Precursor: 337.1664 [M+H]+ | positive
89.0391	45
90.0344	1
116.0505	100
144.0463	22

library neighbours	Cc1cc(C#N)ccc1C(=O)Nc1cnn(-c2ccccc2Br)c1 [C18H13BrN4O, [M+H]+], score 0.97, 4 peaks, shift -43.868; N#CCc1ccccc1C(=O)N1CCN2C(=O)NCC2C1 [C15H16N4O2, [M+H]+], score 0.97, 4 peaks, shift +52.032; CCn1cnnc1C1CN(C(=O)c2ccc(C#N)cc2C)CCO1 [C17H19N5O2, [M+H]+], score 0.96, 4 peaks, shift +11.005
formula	C19H20N4O2
groups	amide, nitrile, benzene ring, pyrrolidine
smiles	Cc1noc(C23CCCC2CN(C(=O)c2ccc(C#N)cc2C)C3)n1
instrument	Bruker timsTOF Pro 2
collision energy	60 eV
ccs	181.7
